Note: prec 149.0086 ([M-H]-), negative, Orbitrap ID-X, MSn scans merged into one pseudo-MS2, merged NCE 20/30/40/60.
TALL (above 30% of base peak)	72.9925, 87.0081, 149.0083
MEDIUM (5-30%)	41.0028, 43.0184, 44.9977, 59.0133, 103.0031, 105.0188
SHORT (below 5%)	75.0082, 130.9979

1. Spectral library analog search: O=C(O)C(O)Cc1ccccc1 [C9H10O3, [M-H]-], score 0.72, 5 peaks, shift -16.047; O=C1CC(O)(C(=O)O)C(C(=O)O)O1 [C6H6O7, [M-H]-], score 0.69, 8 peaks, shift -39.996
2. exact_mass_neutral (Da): 150.0164
3. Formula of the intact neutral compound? C4H6O6
4. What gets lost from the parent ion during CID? CH2O2 (formic acid (or H2O + CO)) to 103.0031
5. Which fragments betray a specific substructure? 59.0133 = acetate or sugar cross-ring ion
6. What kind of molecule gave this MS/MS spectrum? Carbohydrates and carbohydrate conjugates
7. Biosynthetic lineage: Fatty acids > Fatty Acids and Conjugates > Hydroxy fatty acids
8. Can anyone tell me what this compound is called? Tartaric acid
9. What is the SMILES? OC(=O)C(O)C(O)C(=O)O
10. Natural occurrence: Punica granatum, Vitis vinifera, Tamarindus indica, among others
